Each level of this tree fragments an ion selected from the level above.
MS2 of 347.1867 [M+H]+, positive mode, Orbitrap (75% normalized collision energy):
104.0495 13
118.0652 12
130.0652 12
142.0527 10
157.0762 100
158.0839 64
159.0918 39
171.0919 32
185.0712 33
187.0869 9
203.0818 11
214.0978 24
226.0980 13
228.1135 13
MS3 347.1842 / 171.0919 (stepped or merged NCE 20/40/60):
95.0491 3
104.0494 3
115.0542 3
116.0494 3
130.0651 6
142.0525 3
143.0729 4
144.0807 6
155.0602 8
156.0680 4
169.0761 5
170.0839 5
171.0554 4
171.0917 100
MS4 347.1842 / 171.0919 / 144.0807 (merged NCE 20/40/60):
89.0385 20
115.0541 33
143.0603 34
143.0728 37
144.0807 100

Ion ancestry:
C21H23N4O+, minus C10H12N2O gives C11H11N2+, minus CHN gives C10H10N+
Formula	C21H22N4O
Smiles	Cn1cc(-c2ccncc2)cc1C(=O)N1CCN(c2ccccc2)CC1
